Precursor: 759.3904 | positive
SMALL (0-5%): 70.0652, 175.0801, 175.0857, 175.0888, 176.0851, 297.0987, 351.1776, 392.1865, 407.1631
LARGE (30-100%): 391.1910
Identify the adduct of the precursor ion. [2M+Na]+. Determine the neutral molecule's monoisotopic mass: 368.2012. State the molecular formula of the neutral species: C21H25FN4O. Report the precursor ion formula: C42H50F2N8NaO2+. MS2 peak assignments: 391.1910 C21H25FN4NaO+. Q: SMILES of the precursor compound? C#CCCN(C)CC(=O)N1CC(C)(C)C1c1nccn1-c1ccc(F)cc1. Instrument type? Bruker timsTOF Pro 2. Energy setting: stepped 20/40/60 eV. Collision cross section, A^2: 271.9.
